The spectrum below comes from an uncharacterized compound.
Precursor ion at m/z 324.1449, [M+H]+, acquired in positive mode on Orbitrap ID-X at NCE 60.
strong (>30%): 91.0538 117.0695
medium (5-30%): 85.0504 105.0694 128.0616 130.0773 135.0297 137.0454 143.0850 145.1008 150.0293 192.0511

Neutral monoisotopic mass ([M+H]+): 324.1449 - 1.0073 = 323.1376 Da
18 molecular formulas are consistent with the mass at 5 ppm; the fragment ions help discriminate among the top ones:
C12H18ClN9 +0.8 ppm, 81%
C17H17N5O2 -1.9 ppm, 100%
C12H17F4N5O +2.2 ppm, 86%
Fragments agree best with C17H17N5O2, which has 12 rings plus double bonds and a -1.9 ppm error.
Fragment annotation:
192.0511 C7H6N5O2+, loss of C10H12
145.1008 C11H13+, loss of C6H5N5O2
143.0850 C11H11+, loss of C6H7N5O2
137.0454 C5H5N4O+, loss of C12H13NO
135.0297 C5H3N4O+, loss of C12H15NO
130.0773 C10H10+, loss of C7H8N5O2
117.0695 C9H9+, loss of C8H9N5O2
105.0694 C8H9+, loss of C9H9N5O2
91.0538 C7H7+, loss of C10H11N5O2; benzyl/tropylium
Fragment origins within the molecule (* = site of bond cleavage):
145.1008 *CCC(C*)Cc1ccccc1
143.0850 *CCC(C*)Cc1ccccc1
137.0454 *c1cc(=O)n2[nH]cnc2n1
135.0297 *c1cc(=O)n2[nH]cnc2n1
Final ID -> O=c1cc(C(=O)N2CCC(Cc3ccccc3)C2)nc2nc[nH]n12 | C17H17N5O2
